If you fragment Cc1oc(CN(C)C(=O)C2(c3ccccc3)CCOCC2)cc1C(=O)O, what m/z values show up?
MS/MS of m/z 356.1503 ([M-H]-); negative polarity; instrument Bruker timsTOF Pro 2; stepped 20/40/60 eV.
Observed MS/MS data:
<Mz>160.1721 161.0976 218.1174 254.0826 312.1622 316.0941</Mz>
<relInt>3 48 23 2 100 3</relInt>
<label>"" "C11H13O-" "C13H16NO2-" "C15H12NO3-" "C19H22NO3-" ""</label>
Collision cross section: 202.7
